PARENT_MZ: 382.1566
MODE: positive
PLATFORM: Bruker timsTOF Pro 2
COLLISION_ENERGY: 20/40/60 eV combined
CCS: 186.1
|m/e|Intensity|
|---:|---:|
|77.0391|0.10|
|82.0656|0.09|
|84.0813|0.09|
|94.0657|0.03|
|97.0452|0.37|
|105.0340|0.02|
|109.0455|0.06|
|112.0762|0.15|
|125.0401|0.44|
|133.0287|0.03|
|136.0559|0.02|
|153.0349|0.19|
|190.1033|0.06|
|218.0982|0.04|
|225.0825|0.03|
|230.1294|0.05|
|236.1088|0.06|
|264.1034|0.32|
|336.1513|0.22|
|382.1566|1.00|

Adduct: [M+H]+
What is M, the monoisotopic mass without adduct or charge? 381.1489
What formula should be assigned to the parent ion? C21H21FN3O3+
List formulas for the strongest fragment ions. 336.1513 C20H19FN3O+; 153.0349 C8H6FO2+; 125.0401 C7H6FO+; 112.0762 C6H10NO+; 97.0452 C6H6F+
Calculated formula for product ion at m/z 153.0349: C8H6FO2+
Losses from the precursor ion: CH2O2 (formic acid (or H2O + CO)) to 336.1513
Which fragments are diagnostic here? 109.0455 = fluorobenzyl; 84.0813 = tetrahydropyridinium (piperidine type); 77.0391 = phenyl
Neutral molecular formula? C21H20FN3O3
Unsaturation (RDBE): 13
Substructures: carboxylic acid; tertiary amine; benzene ring; piperidine; aryl fluoride
Identify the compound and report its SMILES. c1ccccc1-c1noc(C2CCN(C(C(=O)O)c3ccccc3F)CC2)n1
